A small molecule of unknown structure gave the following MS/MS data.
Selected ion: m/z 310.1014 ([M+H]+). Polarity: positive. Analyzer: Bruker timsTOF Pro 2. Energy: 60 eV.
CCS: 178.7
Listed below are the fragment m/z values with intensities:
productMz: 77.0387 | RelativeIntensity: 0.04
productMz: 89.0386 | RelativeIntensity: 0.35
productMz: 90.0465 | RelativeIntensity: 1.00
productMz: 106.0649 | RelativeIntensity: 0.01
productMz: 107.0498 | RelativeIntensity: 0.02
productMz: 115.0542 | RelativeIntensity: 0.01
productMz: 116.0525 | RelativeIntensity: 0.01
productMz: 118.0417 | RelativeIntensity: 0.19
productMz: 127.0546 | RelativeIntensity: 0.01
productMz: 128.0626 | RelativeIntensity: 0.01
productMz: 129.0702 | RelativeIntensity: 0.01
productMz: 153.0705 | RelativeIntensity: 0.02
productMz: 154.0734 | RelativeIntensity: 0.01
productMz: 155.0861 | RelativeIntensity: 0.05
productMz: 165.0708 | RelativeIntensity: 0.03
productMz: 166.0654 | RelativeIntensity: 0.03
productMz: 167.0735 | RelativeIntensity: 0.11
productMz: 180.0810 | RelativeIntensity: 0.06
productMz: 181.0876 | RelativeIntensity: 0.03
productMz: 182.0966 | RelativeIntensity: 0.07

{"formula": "C17H15N3OS", "smiles": "O=C(Nc1ccccc1)c1ccc(CSc2ncc[nH]2)cc1"}
